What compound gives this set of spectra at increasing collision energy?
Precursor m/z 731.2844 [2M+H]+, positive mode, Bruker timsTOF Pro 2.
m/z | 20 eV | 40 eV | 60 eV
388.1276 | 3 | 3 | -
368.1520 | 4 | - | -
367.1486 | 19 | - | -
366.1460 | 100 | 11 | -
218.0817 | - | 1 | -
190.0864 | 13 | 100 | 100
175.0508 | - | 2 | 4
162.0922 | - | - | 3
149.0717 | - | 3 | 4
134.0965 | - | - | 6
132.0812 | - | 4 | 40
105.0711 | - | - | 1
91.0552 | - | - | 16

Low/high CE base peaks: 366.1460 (C20H20N3O4+) / 190.0864 (C11H12NO2+).
Which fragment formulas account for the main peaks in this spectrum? 366.1460 C20H20N3O4+; 190.0864 C11H12NO2+; 132.0812 C9H10N+; 91.0552 C7H7+
Molecular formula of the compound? C20H19N3O4
Name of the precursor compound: 6-[3-(2-methoxyphenyl)-1,2,4-oxadiazol-5-yl]-4-methyl-5-phenylmorpholin-3-one
Output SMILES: COc1ccccc1-c1noc(C2OCC(=O)N(C)C2c2ccccc2)n1
